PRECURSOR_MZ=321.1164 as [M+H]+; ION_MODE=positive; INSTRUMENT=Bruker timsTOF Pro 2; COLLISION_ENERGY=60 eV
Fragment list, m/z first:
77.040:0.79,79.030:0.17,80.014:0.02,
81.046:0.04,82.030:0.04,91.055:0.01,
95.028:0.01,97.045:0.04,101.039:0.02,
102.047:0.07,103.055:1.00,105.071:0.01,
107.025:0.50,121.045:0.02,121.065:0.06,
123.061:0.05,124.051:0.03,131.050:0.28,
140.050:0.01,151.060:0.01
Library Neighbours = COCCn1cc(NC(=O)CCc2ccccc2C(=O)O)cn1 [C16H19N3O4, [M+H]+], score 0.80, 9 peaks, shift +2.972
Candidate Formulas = C14H21FO5S (-0.8 ppm), C15H14F2N4O2 (+2.0 ppm), C14H19ClF2N2O2 (-3.7 ppm), C15H23ClFO2P (-5.3 ppm), C8H11F3N10O (+6.8 ppm); 61 CHNOPSFCl formulas within 10 ppm
Formula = C15H14F2N4O2
Fragments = 131.050 C9H7O+; 121.065 C8H9O+; 97.045 C6H6F+
Smiles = Cc1noc2ncnc(NC(C)c3ccccc3OC(F)F)c12
